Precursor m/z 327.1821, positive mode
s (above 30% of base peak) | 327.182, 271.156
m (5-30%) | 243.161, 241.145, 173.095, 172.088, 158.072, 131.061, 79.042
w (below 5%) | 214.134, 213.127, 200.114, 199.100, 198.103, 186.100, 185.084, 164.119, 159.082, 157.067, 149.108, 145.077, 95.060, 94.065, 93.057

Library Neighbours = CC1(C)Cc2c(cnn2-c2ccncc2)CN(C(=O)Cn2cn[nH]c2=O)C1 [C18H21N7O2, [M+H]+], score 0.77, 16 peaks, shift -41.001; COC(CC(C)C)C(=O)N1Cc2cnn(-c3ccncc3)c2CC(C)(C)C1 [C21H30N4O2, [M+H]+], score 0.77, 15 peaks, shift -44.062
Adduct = [M+H]+
Candidate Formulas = C13H25F3N4S (-1.2 ppm), C18H22N4O2 (+1.7 ppm), C14H18N10 (+9.9 ppm); 34 CHNOPSFCl formulas within 10 ppm
Formula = C18H22N4O2
Rdbe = 10
Smiles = C=CC(O)C(=O)N1Cc2cnn(-c3ccncc3)c2CC(C)(C)C1
Instrument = Bruker timsTOF Pro 2
Collision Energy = stepped 20/40/60 eV
Ccs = 184.2
